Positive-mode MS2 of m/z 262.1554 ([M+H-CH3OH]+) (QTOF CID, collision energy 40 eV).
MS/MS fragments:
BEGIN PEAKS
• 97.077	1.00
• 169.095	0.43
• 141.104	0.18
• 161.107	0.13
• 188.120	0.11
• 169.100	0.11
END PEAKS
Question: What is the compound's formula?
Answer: C15H23N3O3
Question: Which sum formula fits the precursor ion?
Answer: C14H20N3O2+
Question: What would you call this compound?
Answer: 2,2-dimethoxy-1-{4-[2-(pyridin-4-yl)ethyl]piperazin-1-yl}ethan-1-one
Question: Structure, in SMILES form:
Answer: COC(OC)C(=O)N1CCN(CCc2ccncc2)CC1
